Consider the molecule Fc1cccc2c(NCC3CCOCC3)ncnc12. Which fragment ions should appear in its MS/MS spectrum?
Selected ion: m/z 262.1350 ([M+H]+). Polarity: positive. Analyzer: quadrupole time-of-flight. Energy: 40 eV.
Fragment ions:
M/Z RA
79.055 0.02
81.071 0.04
99.081 0.06
147.036 0.18
149.052 0.03
156.057 0.02
164.063 1.00
176.063 0.29
262.136 0.16
